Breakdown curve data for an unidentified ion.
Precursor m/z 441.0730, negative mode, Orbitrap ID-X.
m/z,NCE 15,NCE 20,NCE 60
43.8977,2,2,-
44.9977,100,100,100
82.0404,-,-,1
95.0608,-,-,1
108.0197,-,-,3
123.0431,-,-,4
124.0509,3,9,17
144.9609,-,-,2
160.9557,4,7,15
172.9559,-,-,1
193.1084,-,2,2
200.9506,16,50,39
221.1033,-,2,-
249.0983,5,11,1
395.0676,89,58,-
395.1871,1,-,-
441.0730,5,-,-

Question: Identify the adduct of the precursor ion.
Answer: [M+HCOO]-
Question: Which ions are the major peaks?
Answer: 395.0676 C17H17Cl2N4O3-, 249.0983 C11H13N4O3-, 200.9506 C8H3Cl2O2-
Question: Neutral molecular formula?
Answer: C17H18Cl2N4O3
Question: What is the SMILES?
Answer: CC(=O)Nc1cnn(C2CCN(C(=O)COc3ccc(Cl)cc3Cl)C2)c1
Question: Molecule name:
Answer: N-(1-{1-[2-(2,4-dichlorophenoxy)acetyl]pyrrolidin-3-yl}-1H-pyrazol-4-yl)acetamide
